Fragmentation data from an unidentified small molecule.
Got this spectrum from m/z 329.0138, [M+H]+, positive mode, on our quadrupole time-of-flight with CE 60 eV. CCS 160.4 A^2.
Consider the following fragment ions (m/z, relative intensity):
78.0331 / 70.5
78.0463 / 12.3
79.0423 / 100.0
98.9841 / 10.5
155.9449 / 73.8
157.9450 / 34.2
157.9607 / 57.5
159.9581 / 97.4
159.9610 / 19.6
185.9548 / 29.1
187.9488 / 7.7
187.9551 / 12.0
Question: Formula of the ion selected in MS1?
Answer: C12H14BrN2O4+
Question: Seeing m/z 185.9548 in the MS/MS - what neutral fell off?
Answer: C6H9NO3
Question: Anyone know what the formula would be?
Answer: C12H13BrN2O4
Question: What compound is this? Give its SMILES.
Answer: O=C(O)C1CCN(C(=O)Cn2cc(Br)ccc2=O)C1
